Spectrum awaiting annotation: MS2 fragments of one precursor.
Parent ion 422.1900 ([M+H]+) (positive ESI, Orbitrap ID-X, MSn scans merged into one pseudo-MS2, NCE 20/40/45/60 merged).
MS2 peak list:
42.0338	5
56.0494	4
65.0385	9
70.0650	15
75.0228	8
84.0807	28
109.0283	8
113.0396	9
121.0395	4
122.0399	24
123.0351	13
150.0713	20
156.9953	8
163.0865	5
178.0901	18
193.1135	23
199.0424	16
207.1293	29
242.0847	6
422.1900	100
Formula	C21H28FN3O3S
Groups	tertiary amine; aniline nitrogen; sulfonamide; benzene ring; piperazine; aryl fluoride
Smiles	CCCOc1ccc(S(=O)(=O)NCCN2CCN(c3ccc(F)cc3)CC2)cc1
